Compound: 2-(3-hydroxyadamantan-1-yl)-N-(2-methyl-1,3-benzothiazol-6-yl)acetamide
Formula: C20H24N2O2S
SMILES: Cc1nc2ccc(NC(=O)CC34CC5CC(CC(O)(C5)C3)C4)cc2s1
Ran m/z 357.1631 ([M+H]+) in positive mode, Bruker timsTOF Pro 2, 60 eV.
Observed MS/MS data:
283.091 4
191.028 6
166.044 12
165.049 100
163.033 16
150.025 5
137.030 2
133.102 6
124.022 29
107.086 4
105.071 6
97.011 2
95.050 2
93.071 9
91.055 9
80.050 13
77.039 4
